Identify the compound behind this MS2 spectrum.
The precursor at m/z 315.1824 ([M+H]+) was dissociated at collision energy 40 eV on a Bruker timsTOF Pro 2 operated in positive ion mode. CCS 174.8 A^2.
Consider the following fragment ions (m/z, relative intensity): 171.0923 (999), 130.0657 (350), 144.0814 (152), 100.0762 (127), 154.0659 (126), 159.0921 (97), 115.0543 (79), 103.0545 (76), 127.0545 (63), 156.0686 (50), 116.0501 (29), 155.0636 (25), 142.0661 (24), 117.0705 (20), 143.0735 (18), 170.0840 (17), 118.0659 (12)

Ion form [M+H]+; neutral M computed as 315.1824 - 1.0073 = 314.1751.
Of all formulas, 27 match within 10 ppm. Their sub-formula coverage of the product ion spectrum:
C8H24FN8O2P +2.3 ppm, 91%
C17H22N4O2 +2.7 ppm, 99%
C9H26N6O4S +4.8 ppm, 61%
C10H19FN10O +7.6 ppm, 95%
Formula C17H22N4O2 matches the most product ion signal (+2.7 ppm, 9 rings plus double bonds).
Peak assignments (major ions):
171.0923 C11H11N2+, loss of C6H12N2O2
159.0921 C10H11N2+, loss of C7H12N2O2
156.0686 C10H8N2+, loss of C7H15N2O2
154.0659 C11H8N+, loss of C6H15N3O2
100.0762 C5H10NO+, loss of C12H13N3O; methylene-morpholinium
Bond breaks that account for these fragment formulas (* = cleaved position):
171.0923 *Cc1cn(C)nc1-c1ccccc1
159.0921 *c1cn(C)nc1-c1ccccc1
156.0686 *c1cn(C)nc1-c1ccccc1
100.0762 *C1CN(C)CCO1
Match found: C17H22N4O2 / CN1CCOC(C(=O)NCc2cn(C)nc2-c2ccccc2)C1
